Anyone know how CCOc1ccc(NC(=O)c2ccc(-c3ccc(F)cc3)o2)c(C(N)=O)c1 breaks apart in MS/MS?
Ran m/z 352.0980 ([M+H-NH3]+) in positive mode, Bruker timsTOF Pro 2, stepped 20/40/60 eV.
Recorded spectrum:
Tall, 30-100%: 106.0291, 133.0452, 162.0190, 190.0501, 352.0989
Medium, 5-30%: 123.0240, 189.0351
Short, 0-5%: 134.0600
CCS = 185.4
